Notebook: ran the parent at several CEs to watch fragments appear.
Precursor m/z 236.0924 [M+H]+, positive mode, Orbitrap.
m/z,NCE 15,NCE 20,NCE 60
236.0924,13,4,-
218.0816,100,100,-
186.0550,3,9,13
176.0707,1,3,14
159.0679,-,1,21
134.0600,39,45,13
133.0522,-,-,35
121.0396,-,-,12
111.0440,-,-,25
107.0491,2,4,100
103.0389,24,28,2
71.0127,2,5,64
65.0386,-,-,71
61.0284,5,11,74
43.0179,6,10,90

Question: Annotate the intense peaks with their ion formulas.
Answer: 218.0816 C12H12NO3+; 186.0550 C11H8NO2+; 176.0707 C10H10NO2+; 159.0679 C10H9NO+; 134.0600 C8H8NO+; 133.0522 C8H7NO+; 111.0440 C6H7O2+; 103.0389 C4H7O3+
Question: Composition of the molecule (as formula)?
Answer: C12H13NO4
Question: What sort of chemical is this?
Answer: Phenols / 1-hydroxy-2-unsubstituted benzenoids
Question: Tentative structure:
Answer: COC(=O)CC1CC(c2ccc(O)cc2)=NO1
Question: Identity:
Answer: 3-(4-HYDROXYPHENYL)-4,5-DIHYDRO-5-ISOXAZOLE-ACETIC ACID METHYL ESTER
